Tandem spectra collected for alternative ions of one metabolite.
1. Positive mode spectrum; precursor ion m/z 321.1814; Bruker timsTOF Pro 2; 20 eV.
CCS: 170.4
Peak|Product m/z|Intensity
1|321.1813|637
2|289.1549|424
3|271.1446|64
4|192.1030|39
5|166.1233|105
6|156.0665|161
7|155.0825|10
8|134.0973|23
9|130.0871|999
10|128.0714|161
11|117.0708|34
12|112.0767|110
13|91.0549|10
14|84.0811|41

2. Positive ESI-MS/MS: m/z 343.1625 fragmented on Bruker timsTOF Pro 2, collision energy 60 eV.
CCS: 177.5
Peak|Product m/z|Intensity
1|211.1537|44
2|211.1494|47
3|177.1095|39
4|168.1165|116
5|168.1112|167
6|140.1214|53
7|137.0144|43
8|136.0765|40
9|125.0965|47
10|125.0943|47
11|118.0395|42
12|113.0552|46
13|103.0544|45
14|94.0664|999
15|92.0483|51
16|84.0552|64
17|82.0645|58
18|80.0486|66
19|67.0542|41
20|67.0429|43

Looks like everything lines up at 320.1741 from 321.1814 as [M+H]+, 320.1733 from 343.1625 as [M+Na]+ neutral.
{"formula": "C17H24N2O4", "fragments": "from the [M+H]+ precursor, 289.1549 C16H21N2O3+; 156.0665 C7H10NO3+; 130.0871 C6H12NO2+; 128.0714 C6H10NO2+; 112.0767 C6H10NO+", "smiles": "COCC(Cc1ccccc1)NC(=O)N1CCCC(C(=O)O)C1"}
